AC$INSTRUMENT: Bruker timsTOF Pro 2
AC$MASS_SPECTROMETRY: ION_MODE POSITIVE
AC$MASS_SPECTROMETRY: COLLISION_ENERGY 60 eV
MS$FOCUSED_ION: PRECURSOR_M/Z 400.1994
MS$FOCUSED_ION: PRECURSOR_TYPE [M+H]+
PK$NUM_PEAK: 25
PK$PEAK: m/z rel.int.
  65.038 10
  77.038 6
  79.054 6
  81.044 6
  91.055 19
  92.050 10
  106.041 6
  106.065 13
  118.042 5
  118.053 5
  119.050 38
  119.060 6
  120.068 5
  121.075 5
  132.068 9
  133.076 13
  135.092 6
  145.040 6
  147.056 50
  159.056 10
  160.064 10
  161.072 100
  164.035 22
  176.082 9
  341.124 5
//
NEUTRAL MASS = 399.1907
FORMULA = C20H25N5O4
FRAGMENTS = 164.035 C8H6NO3+, 161.072 C9H9N2O+, 147.056 C8H7N2O+, 133.076 C8H9N2+, 119.050 C8H7O+, 106.065 C7H8N+, 92.050 C6H6N+, 91.055 C7H7+
RDBE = 11
GROUPS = amide; nitro; benzene ring; pyrazole
SMILES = Cc1cccc(C(=O)NCC2CCn3ncc(C(=O)NC(C)C)c3C2)c1[N+](=O)[O-]
